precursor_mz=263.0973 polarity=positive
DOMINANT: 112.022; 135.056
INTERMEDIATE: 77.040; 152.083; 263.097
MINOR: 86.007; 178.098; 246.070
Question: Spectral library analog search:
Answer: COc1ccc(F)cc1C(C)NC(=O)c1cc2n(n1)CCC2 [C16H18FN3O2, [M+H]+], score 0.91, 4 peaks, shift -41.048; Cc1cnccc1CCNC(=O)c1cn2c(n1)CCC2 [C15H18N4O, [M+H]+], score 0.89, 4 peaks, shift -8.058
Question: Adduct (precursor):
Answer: [M+H]+
Question: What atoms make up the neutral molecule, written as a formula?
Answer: C12H14N4OS
Question: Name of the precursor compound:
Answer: 5-cyclopropyl-N-[(1S)-1-(1,3-thiazol-2-yl)ethyl]-1H-pyrazole-3-carboxamide
Question: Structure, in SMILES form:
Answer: CC(NC(=O)c1cc(C2CC2)[nH]n1)c1nccs1
Question: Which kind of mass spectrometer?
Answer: Bruker timsTOF Pro 2
Question: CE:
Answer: stepped 20/40/60 eV
